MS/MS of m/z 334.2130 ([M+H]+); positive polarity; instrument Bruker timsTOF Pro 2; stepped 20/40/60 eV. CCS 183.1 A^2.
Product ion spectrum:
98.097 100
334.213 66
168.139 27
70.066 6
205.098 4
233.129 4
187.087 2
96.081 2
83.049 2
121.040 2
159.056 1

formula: C18H27N3O3
smiles: CCOC(=O)c1cccnc1NC1CCN(CC2CCOC2)CC1
